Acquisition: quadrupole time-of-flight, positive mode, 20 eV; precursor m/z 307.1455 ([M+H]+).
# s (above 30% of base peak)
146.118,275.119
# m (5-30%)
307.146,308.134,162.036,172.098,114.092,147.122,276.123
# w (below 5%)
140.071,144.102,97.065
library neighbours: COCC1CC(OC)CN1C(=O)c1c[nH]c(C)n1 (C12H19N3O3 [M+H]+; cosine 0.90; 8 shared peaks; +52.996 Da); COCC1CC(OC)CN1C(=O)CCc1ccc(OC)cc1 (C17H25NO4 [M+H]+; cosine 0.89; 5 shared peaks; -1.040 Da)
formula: C16H19FN2O3
fragments: 275.119 C15H16FN2O2+; 172.098 C8H14NO3+; 162.036 C9H5FNO+; 146.118 C7H16NO2+; 114.092 C6H12NO+
neutral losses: CH4O (methanol) to 275.119
smiles: COCC1CC(OC)CN1C(=O)c1cc2c(F)cccc2[nH]1
